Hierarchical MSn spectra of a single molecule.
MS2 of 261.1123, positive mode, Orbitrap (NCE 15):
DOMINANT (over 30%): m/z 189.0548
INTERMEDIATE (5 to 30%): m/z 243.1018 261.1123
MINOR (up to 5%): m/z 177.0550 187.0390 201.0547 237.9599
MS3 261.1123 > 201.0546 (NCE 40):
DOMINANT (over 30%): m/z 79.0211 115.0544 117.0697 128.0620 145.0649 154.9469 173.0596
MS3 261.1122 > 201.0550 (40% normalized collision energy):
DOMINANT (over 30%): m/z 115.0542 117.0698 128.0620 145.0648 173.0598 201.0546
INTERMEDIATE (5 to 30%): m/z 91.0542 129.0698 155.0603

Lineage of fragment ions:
C15H17O4+ -(C3H8O)-> C12H9O3+
C15H17O4+ -(C3H8O)-> C12H9O3+
{"adduct": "[M+H-H2O]+", "formula": "C15H18O5", "class": "Phenylpropanoids and polyketides / Coumarins and derivatives", "smiles": "CC(C)(O)C(O)Cc1c(OC)ccc2ccc(=O)oc12", "name": "Meranzin"}
